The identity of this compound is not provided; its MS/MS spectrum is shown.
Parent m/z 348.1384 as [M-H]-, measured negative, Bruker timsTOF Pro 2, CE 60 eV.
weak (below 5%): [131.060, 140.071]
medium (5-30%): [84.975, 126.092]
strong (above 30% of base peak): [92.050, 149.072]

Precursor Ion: C17H22N3O3S-
Formula: C17H23N3O3S
Rdbe: 8
Smiles: CCC(C)C(=O)N1CSCC1C(=O)Nc1ccc(C(=O)NC)cc1
